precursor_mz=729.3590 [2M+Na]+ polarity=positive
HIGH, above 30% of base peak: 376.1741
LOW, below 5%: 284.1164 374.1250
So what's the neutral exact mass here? 353.1852. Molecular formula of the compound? C19H23N5O2. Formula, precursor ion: C38H46N10NaO4+. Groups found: amide, benzene ring, pyrazole. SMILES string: c1ccccc1NC(=O)Cc1noc(-c2cc(C)nn2C(CC)CC)n1. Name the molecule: 2-{5-[3-methyl-1-(pentan-3-yl)-1H-pyrazol-5-yl]-1,2,4-oxadiazol-3-yl}-N-phenylacetamide. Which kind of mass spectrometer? Bruker timsTOF Pro 2. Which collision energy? 40 eV. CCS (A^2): 270.6.
